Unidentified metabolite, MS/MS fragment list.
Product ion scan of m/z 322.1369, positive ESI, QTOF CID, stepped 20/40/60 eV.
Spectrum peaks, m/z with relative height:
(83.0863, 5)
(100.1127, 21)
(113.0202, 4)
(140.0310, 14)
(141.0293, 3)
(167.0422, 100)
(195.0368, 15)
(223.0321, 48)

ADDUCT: [M+H]+
NEUTRAL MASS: 321.1289
PRECURSOR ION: C16H18F2N3O2+
FORMULA: C16H17F2N3O2
SMILES: CC1(C)CCCN1C(=O)Cn1c(=O)cnc2cc(F)c(F)cc21
